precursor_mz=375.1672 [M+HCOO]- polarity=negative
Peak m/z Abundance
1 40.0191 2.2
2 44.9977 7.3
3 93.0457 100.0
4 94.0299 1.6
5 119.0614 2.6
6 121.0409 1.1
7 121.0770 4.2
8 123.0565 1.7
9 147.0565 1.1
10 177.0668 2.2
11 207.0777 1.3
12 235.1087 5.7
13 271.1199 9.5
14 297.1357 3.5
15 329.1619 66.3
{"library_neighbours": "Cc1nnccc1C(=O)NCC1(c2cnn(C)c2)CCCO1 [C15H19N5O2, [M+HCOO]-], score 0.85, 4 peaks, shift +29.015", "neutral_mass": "330.1692", "candidate_formulas": "C17H22N4O3 (-0.6 ppm), C16H30Cl2F2 (-0.8 ppm), C14H26ClF3N2O (+1.3 ppm), C12H25F3N4OS (-3.4 ppm), C11H28Cl2N6O (-3.5 ppm); 21 CHNOPSFCl formulas within 5 ppm", "formula": "C17H22N4O3", "fragments": "329.1619 C17H21N4O3-; 297.1357 C16H17N4O2-; 271.1199 C14H15N4O2-; 235.1087 C12H15N2O3-; 121.0770 C7H9N2-; 93.0457 C5H5N2-", "smiles": "C(=O)(NCc1ccnc(OCCOC)c1)C1CCc2nc[nH]c2C1", "instrument": "Orbitrap ID-X, MSn scans merged into one pseudo-MS2", "collision_energy": "merged NCE 15/20/40/60"}
